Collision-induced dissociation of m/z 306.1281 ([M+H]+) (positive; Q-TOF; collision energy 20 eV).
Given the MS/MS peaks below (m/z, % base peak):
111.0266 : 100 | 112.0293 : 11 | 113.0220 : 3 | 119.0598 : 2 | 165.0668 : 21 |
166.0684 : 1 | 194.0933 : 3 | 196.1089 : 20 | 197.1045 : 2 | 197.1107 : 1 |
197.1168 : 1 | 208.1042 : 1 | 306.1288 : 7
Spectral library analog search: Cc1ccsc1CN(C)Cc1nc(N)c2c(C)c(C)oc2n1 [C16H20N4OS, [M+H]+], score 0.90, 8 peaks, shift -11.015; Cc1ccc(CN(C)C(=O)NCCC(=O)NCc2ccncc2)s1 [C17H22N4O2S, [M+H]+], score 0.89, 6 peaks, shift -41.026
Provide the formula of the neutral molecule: C15H19N3O2S
Top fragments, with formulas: 196.1089 C9H14N3O2+, 165.0668 C8H9N2O2+, 111.0266 C6H7S+
What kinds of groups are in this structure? amide; thiophene; pyrazole
Compound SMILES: Cc1ccc(CN(C)C(=O)c2c[nH]nc2C2CCOC2)s1
